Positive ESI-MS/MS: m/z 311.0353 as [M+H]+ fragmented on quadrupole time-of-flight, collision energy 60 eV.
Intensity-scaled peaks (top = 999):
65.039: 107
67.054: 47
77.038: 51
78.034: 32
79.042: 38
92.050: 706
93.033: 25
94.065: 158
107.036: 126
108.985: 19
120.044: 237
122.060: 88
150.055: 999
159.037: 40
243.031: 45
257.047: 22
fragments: 150.055 C8H8NO2+, 120.044 C7H6NO+, 92.050 C6H6N+
diagnostic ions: 77.038 = phenyl
formula: C14H12Cl2N2O2
rdbe: 9
groups: amide; benzene ring; pyridine; aryl chloride
smiles: n1(C)c(C)ccc(C(=O)Nc2ccc(Cl)c(Cl)c2)c1=O
